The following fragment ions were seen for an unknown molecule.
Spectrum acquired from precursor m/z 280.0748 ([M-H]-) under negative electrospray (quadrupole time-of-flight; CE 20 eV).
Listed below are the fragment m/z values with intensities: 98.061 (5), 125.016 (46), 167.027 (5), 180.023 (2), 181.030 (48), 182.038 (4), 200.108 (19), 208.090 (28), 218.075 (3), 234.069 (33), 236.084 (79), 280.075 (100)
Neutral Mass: 281.0819
Precursor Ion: C14H15ClNO3-
Fragments: 236.084 C13H15ClNO-, 234.069 C13H13ClNO-, 208.090 C12H15ClN-, 200.108 C13H14NO-, 125.016 C7H6Cl-
Neutral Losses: CO2 (carbon dioxide) to 236.084; CH2O2 (formic acid (or H2O + CO)) to 234.069
Formula: C14H16ClNO3
Rdbe: 7
Groups: carboxylic acid, amide, benzene ring, aryl chloride
Smiles: Cc1c(Cl)cccc1C(=O)N(CC(=O)O)CC1CC1
